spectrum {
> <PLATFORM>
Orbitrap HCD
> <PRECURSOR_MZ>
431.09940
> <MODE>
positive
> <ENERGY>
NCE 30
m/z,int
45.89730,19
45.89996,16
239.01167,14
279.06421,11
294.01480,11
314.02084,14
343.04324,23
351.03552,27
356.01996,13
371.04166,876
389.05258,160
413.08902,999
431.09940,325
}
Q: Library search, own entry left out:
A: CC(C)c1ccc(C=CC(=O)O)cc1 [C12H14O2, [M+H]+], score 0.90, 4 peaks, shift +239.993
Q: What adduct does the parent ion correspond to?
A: [M+H]+
Q: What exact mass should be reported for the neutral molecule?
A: 430.0923
Q: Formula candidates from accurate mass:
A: C13H22F4O9S (+0.1 ppm), C17H17F3N4O4S (-0.3 ppm), C9H19ClF4N8O3S (-1.0 ppm), C18H18F4N4S2 (+2.8 ppm); 155 CHNOPSFCl formulas within 5 ppm
Q: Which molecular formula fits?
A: C17H17F3N4O4S
Q: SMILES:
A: Cc1[nH]nc(C(F)(F)F)c1Cc1sc2c(c1C(=O)O)c(=O)n(C)c(=O)n2C(C)C
